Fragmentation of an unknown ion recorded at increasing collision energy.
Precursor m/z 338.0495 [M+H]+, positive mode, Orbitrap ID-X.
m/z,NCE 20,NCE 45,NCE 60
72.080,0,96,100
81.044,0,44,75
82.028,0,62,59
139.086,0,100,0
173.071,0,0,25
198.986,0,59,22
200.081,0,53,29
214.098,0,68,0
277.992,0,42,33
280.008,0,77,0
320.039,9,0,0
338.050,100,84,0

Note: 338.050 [C14H17BrN3O2+] is the top peak at low CE, replaced by 72.080 [C4H10N+] once the energy is high.
Neutral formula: C14H16BrN3O2. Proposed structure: CC(O)CN(C)c1cc(Oc2ccccc2Br)ncn1.
